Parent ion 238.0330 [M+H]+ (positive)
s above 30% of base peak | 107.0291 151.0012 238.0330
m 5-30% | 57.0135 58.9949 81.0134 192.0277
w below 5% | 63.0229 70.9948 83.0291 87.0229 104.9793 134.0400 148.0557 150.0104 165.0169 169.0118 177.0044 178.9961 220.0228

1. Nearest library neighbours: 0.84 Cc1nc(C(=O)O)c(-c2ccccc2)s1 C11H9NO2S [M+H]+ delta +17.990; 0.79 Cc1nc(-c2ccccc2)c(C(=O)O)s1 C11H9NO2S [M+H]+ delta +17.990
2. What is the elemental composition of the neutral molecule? C11H8FNO2S
3. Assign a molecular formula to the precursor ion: C11H9FNO2S+
4. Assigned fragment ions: 192.0277 C10H7FNS+
5. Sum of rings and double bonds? 8
6. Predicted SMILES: s1c(C)nc(C(=O)O)c1-c1ccc(F)cc1
7. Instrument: Orbitrap ID-X, MSn scans merged into one pseudo-MS2
8. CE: stepped or merged NCE 20/40/45/60
